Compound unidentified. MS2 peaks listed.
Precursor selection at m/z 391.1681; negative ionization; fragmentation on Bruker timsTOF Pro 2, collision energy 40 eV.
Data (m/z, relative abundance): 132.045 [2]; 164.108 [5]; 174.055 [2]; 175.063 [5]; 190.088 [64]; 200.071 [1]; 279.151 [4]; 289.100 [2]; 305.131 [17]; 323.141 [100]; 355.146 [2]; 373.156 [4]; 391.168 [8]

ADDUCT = [M-H]-
NEUTRAL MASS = 392.1736
FORMULA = C23H24N2O4
RDBE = 13
GROUPS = amide; phenol; benzene ring; furan
SMILES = Cc1ccc(C(=O)Nc2cc(C(C)(C)C)ccc2O)cc1NC(=O)c1ccco1
